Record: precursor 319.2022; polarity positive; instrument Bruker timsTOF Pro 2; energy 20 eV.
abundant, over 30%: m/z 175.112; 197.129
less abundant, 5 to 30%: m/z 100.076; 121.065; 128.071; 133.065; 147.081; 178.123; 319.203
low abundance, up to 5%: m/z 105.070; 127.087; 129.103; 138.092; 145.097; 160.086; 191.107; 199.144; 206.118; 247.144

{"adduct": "[M+H]+", "formula": "C18H26N2O3", "smiles": "CC(=O)NC(C)(C)C(=O)NCc1ccc(C)cc1OCC1CC1"}
